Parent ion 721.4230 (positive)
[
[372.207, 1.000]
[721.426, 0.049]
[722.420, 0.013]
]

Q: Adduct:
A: [2M+Na]+
Q: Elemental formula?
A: C19H28FN3O2
Q: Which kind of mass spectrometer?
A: Bruker timsTOF Pro 2
Q: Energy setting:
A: 20 eV
Q: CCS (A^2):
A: 263.4
